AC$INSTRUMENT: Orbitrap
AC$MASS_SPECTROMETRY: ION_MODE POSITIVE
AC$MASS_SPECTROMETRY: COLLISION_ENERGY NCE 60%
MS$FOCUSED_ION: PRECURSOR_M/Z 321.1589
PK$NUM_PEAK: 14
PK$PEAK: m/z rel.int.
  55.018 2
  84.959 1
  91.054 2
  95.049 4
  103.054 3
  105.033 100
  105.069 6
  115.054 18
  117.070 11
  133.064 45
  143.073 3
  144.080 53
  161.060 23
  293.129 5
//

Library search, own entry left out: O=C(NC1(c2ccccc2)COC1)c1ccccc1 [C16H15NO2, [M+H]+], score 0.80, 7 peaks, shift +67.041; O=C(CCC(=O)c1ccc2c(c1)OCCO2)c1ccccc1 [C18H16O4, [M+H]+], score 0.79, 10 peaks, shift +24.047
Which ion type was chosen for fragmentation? [M+H]+
Possible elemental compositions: C17H24ClF3 (-0.7 ppm), C12H21F5N2O2 (-2.2 ppm), C20H20N2O2 (-2.7 ppm), C12H22ClFN6O (-3.6 ppm), C14H25ClF4O (-4.3 ppm); 18 CHNOPSFCl formulas within 5 ppm
Molecular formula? C20H20N2O2
Structural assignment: O=C(CCC(=O)c1ccccc1)NCCc1c[nH]c2ccccc12
